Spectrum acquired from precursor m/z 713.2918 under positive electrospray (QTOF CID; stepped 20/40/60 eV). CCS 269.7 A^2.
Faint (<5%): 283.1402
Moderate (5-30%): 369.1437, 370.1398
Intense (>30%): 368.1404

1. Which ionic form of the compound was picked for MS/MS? [2M+Na]+
2. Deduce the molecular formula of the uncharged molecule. C18H23N3O2S
3. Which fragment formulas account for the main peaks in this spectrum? 368.1404 C18H23N3NaO2S+
4. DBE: 9
